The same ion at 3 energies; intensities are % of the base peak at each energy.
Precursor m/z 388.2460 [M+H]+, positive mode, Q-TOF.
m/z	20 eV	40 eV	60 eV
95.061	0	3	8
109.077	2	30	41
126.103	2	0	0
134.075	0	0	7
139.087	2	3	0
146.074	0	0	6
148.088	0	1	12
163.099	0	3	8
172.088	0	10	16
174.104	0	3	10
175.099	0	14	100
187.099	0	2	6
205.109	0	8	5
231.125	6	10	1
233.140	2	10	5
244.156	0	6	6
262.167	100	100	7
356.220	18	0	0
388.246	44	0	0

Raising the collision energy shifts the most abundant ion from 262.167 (C13H20N5O+) to 175.099 (C9H11N4+).
fragments: 356.220 C18H26N7O+, 262.167 C13H20N5O+, 231.125 C12H15N4O+, 175.099 C9H11N4+, 174.104 C10H12N3+, 172.088 C10H10N3+, 148.088 C8H10N3+, 109.077 C6H9N2+
formula: C19H29N7O2
smiles: CNC(=O)c1nc(C)c(C)c(N2CCC(NCc3c(C)cnn3COC)C2)n1
